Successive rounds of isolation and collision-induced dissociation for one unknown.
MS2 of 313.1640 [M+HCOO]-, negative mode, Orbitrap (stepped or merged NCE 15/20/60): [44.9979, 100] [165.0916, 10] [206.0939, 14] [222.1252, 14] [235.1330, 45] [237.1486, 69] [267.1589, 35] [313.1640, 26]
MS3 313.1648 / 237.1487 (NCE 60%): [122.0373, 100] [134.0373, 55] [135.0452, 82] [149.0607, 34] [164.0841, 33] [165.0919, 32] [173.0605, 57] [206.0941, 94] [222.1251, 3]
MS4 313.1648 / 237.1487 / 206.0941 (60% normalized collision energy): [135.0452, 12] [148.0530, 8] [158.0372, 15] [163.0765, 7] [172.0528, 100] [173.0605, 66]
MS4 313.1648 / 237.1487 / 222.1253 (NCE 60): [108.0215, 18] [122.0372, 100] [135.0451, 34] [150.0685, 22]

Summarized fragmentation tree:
C16H25O6-, minus C2H4O3 gives C14H21O3-, minus C2H7 gives C12H14O3-
C16H25O6-, minus C2H4O3 gives C14H21O3-, minus CH3 gives C13H18O3-
FORMULA	C15H24O4
CLASS	Organooxygen compounds / Carbonyl compounds
NAME	Ustusol a
SMILES	CC1=CC(=O)C2C(C)(C)C(O)CCC2(C)C1(O)CO
